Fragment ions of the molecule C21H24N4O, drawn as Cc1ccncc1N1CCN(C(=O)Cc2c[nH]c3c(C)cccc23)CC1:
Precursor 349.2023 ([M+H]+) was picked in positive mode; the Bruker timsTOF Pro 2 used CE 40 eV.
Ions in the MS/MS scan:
abundant [> 30 %]: 144.081 [C10H10N+]	178.134 [C10H16N3+]
less abundant [5–30 %]: 135.092 [C8H11N2+]
low abundance [≤ 5 %]: 176.119 [C10H14N3+]
